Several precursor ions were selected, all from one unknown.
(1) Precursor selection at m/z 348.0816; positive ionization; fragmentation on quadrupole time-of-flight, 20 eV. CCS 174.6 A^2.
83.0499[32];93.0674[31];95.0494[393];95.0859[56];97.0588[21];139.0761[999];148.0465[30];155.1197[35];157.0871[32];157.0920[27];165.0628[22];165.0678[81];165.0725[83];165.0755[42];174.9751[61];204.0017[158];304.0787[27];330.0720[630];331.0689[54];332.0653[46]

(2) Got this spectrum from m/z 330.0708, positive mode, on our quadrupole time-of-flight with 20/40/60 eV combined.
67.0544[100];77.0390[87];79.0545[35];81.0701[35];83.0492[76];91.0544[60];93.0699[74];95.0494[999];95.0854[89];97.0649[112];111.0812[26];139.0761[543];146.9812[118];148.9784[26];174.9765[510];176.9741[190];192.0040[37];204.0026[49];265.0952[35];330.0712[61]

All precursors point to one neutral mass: 347.0743 from 348.0816 as [M+H]+; 347.0741 from 330.0708 as [M+H-H2O]+.
Question: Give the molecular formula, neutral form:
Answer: C15H16ClF2NO4
Question: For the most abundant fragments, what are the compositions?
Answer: from the [M+H-H2O]+ precursor, 174.9765 C7H2ClF2O+, 146.9812 C6H2ClF2+, 97.0649 C6H9O+, 95.0494 C6H7O+, 67.0544 C5H7+
Question: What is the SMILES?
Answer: O=C(NCC(C(=O)O)C1CCOCC1)c1ccc(F)c(Cl)c1F
